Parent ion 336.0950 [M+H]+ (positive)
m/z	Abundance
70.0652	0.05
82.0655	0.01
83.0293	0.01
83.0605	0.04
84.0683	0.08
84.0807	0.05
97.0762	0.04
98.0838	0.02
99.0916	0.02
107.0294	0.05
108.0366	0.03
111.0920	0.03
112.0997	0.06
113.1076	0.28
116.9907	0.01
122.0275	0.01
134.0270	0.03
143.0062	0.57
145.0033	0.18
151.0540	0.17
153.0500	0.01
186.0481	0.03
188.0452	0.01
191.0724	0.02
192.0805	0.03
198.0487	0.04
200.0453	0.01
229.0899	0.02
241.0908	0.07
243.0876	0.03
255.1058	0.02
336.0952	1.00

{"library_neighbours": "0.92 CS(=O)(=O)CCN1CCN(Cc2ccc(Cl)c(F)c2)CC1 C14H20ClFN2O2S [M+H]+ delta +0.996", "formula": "C13H19ClFN3O2S", "fragments": "241.0908 C12H15ClFN2+, 143.0062 C7H5ClF+, 113.1076 C6H13N2+, 112.0997 C6H12N2+, 107.0294 C7H4F+, 84.0807 C5H10N+, 84.0683 C4H8N2+, 70.0652 C4H8N+", "rdbe": "5", "smiles": "NS(=O)(=O)CCN1CCN(Cc2cc(F)ccc2Cl)CC1", "instrument": "Bruker timsTOF Pro 2", "collision_energy": "stepped 20/40/60 eV", "ccs": "169.6"}
